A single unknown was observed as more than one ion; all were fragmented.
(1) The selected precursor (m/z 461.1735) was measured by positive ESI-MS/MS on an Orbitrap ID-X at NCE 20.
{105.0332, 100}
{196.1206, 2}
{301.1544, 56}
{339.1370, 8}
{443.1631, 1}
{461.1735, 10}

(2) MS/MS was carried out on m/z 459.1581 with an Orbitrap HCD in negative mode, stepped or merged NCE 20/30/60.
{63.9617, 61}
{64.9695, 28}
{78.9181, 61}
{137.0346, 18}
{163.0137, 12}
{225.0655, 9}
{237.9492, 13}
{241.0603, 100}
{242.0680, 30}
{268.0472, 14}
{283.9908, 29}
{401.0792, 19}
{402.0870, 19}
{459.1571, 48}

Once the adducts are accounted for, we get 460.1662 from 461.1735 as [M+H]+, 460.1654 from 459.1581 as [M-H]-.
FORMULA	C23H28N2O6S
FRAGMENTS	from the [M+H]+ precursor, 339.1370 C16H23N2O4S+; 301.1544 C17H21N2O3+; 105.0332 C7H5O+
SMILES	CCOc1cc(NC(=O)c2ccccc2)c(OCC)cc1NC(=O)CC1CCS(=O)(=O)C1
